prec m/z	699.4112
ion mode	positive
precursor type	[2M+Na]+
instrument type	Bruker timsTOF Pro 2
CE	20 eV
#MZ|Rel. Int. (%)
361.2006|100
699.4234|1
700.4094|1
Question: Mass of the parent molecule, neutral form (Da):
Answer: 338.2107
Question: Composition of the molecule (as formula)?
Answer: C20H26N4O
Question: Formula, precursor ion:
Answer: C40H52N8NaO2+
